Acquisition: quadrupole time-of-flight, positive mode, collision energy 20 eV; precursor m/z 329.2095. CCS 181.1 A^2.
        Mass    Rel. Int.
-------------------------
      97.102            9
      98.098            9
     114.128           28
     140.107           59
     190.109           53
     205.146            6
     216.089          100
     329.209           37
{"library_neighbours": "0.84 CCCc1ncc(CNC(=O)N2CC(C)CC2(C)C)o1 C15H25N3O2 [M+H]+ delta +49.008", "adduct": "[M+H]+", "formula": "C17H24N6O", "precursor_ion": "C17H25N6O+", "groups": "urea; pyrrolidine; pyrazole; pyrimidine", "smiles": "Cc1cc(C)nc(-n2nccc2NC(=O)N2CC(C)CC2(C)C)n1"}
